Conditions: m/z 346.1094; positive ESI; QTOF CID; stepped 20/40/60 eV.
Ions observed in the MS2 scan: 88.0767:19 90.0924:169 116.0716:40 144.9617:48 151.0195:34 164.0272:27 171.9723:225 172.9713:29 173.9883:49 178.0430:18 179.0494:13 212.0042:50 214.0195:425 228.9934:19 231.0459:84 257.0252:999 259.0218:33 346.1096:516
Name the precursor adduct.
[M+H]+
Enter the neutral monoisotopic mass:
345.1011
Formula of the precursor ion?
C15H22Cl2N3O2+
What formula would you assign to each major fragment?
257.0252 C11H11Cl2N2O+; 231.0459 C10H13Cl2N2+; 214.0195 C10H10Cl2N+; 171.9723 C7H4Cl2N+; 90.0924 C4H12NO+
Formula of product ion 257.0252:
C11H11Cl2N2O+
Q: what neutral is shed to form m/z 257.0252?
C4H11NO
What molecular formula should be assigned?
C15H21Cl2N3O2
Hydrogen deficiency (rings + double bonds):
6
Functional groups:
alcohol; aniline nitrogen; urea; benzene ring; pyrrolidine; aryl chloride
Write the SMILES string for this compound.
CC(CO)N(C)C(=O)NC1CCN(c2ccc(Cl)cc2Cl)C1
Compound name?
1-[1-(2,4-dichlorophenyl)pyrrolidin-3-yl]-3-[(2S)-1-hydroxypropan-2-yl]-3-methylurea
